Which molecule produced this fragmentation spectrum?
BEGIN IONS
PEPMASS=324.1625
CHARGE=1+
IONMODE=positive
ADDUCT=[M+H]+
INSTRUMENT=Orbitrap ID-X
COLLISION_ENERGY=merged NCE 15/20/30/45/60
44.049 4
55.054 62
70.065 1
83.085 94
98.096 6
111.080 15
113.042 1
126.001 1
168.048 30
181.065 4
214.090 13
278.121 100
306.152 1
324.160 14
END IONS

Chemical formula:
C17H25NO3S
Output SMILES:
CCOC(=O)c1cc(C(C)C)sc1NC(=O)C1CCCCC1
